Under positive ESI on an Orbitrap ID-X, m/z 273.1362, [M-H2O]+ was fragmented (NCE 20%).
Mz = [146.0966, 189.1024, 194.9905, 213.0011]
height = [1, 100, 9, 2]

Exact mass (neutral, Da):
291.1471
Q: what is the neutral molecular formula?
C16H21NO4
